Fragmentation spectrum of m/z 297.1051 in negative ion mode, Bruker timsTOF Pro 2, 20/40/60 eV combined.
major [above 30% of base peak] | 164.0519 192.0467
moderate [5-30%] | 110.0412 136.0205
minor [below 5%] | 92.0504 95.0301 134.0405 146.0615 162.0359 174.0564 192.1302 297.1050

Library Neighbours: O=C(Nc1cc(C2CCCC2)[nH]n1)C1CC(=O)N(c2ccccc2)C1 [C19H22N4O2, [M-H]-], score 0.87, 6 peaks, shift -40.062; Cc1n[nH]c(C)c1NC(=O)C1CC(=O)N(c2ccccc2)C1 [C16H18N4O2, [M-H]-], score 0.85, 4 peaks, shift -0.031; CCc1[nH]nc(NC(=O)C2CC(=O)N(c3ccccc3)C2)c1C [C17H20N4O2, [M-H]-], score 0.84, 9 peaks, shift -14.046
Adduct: [M-H]-
Neutral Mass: 298.1118
Candidate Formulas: C17H15FN2O2 (+2.1 ppm), C9H16F6N2O2 (+2.6 ppm), C16H20ClFO2 (-4.1 ppm), C20H14N2O (+5.9 ppm), C13H24Cl2O3 (+7.1 ppm); 35 CHNOPSFCl formulas within 10 ppm
Formula: C17H15FN2O2
Groups: amide, lactam, benzene ring, aryl fluoride
Smiles: O=C(Nc1ccc(F)cc1)C1CC(=O)N(c2ccccc2)C1
